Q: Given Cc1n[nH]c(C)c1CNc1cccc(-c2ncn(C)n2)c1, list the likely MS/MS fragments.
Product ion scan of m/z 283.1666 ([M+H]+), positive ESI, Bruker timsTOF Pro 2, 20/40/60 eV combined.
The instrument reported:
#Product m/z,height,assignment
68.0502,3.6,
82.0656,2.5,
92.0499,3.7,C6H6N+
97.0765,7.4,C5H9N2+
109.0765,73.9,C6H9N2+
118.0529,2.5,
119.0607,9.5,
134.0716,7.9,
175.0982,100.0,C9H11N4+
187.0982,29.8,C10H11N4+
283.1670,19.6,C15H19N6+
CCS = 163.3
